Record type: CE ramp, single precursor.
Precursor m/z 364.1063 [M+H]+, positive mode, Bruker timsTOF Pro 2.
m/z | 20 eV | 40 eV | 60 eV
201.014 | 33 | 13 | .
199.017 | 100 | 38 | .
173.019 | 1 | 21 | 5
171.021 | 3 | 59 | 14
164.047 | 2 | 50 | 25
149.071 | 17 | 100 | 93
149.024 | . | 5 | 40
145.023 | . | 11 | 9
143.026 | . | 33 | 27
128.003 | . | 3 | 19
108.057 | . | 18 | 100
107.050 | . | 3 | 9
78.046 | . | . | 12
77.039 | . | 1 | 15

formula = C17H18ClN3O4
smiles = COc1ccc(C(NC(=O)c2cc(C3CC3)n(C)n2)C(=O)O)cc1Cl
